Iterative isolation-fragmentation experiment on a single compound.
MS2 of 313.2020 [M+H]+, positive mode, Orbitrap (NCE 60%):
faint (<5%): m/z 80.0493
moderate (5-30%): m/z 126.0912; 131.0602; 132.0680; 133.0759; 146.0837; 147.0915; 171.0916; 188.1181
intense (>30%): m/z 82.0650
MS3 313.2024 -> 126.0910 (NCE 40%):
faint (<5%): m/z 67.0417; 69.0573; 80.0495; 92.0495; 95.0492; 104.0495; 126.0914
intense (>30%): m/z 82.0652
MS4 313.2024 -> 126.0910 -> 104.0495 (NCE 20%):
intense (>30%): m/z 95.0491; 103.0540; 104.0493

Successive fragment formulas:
C18H25N4O+ -(C11H13N3)-> C7H12NO+ -(H6O)-> C7H6N+
{"formula": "C18H24N4O", "smiles": "Cc1cc(C)n(-c2ccccc2NC(=O)CCC2CCNC2)n1"}
